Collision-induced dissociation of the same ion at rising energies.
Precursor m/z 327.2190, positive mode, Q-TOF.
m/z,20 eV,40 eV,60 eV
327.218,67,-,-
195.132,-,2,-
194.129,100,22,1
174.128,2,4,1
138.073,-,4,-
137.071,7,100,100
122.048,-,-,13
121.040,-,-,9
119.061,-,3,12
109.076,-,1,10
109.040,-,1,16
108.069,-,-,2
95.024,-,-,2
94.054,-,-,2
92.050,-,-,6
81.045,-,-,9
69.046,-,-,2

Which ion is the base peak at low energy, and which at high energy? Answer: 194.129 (C10H16N3O+) and 137.071 (C7H9N2O+), respectively.
ADDUCT	[M+H]+
FRAGMENTS	194.129 C10H16N3O+, 137.071 C7H9N2O+, 122.048 C6H6N2O+, 119.061 C7H7N2+, 109.040 C5H5N2O+
FORMULA	C19H26N4O
SMILES	CC(C)c1[nH]ncc1C(=O)NCC(C)N1CCc2ccccc2C1
